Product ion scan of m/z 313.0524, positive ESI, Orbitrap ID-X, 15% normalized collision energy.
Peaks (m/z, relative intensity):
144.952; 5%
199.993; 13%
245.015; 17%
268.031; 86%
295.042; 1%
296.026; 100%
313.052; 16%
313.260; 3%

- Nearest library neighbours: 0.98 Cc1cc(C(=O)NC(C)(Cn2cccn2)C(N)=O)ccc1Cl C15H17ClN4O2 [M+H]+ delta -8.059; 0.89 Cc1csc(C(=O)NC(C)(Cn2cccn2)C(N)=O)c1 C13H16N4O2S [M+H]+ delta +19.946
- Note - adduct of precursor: [M+H]+
- Which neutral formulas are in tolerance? C12H13ClN4O2S (+1.1 ppm), C11H11F3O7 (-1.8 ppm), C7H16ClF3N4S2 (-1.9 ppm), C11H18Cl2N2O2S (-4.7 ppm); 40 CHNOPSFCl formulas within 5 ppm
- What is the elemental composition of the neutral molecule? C12H13ClN4O2S
- Which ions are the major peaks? 296.026 C12H11ClN3O2S+, 268.031 C11H11ClN3OS+, 245.015 C9H10ClN2O2S+, 199.993 C8H7ClNOS+
- List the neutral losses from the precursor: H3N (ammonia) to 296.026; CH3NO (formamide (or NH3 + CO)) to 268.031
- Compound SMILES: CC(Cn1cccn1)(NC(=O)c1cscc1Cl)C(N)=O
